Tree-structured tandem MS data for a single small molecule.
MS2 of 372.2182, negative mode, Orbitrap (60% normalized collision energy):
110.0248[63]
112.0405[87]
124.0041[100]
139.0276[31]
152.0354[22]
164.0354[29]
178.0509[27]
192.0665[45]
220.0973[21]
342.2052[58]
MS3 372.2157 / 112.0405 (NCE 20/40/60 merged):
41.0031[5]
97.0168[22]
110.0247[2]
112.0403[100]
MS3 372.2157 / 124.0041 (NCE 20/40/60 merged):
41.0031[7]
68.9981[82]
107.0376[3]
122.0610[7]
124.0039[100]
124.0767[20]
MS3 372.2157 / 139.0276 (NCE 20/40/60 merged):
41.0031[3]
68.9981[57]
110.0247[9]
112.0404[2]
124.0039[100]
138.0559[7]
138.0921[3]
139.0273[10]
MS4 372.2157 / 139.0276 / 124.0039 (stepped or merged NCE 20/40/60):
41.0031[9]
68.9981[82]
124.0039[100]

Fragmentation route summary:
C22H30NO4-, minus C17H24O2 gives C5H6NO2-
C22H30NO4-, minus C17H28O gives C5H2NO3-
C22H30NO4-, minus C16H25O gives C6H5NO3-, minus CH3 gives C5H2NO3-
Adduct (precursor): [M-H]-
Neutral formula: C22H31NO4
Common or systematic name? Equisetin
Give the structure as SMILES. CC=CC1C=CC2CC(C)CCC2C1(C)C(O)=C1C(=O)C(CO)N(C)C1=O
Which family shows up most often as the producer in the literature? Nectriaceae
